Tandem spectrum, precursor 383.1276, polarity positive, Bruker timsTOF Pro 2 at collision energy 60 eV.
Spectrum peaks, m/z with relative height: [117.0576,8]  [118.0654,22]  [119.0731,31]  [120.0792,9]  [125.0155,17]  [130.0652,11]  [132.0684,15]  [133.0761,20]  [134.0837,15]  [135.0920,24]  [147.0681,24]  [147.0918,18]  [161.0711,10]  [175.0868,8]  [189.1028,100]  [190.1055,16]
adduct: [M+H]+
fragments: 189.1028 C11H13N2O+; 135.0920 C8H11N2+; 119.0731 C8H9N+
formula: C20H19ClN4O2
groups: lactam; aniline nitrogen; benzene ring; aryl chloride
smiles: CC(Nc1ccc2c(c1)NC(=O)CC2)c1nc(Cc2ccc(Cl)cc2)no1
